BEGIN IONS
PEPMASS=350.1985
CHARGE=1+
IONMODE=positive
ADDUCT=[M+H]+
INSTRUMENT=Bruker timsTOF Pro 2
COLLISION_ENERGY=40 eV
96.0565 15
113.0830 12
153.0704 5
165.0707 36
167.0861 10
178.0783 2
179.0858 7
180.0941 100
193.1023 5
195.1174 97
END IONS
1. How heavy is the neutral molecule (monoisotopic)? 349.1903
2. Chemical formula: C20H23N5O
3. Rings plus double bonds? 12
4. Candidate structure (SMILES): Cc1n[nH]c(CNC(=O)NC(c2ccccc2C)c2ccccc2C)n1
